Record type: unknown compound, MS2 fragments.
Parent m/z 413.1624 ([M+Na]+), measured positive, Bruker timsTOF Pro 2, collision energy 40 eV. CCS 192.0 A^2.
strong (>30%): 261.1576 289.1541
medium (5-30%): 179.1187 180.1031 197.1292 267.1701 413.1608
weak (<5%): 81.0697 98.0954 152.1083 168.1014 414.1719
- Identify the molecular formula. C19H26N4O3S
- Structure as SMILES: CCCC(=O)NCC1CCCN(C(=O)CCc2nc(-c3ccsc3)no2)C1
